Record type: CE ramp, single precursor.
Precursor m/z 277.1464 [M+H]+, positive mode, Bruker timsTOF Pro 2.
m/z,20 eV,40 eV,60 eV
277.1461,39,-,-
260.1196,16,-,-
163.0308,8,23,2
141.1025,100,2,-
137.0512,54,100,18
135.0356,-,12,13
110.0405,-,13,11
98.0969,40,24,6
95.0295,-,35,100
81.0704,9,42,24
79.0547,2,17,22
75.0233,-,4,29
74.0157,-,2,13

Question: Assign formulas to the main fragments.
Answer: 260.1196 C14H15FN3O+, 163.0308 C8H4FN2O+, 137.0512 C7H6FN2+, 135.0356 C7H4FN2+, 98.0969 C6H12N+, 95.0295 C6H4F+, 81.0704 C6H9+, 79.0547 C6H7+
Question: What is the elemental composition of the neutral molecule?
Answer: C14H17FN4O
Question: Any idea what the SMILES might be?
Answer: NC1CCC(CNc2nc(-c3ccc(F)cc3)no2)C1
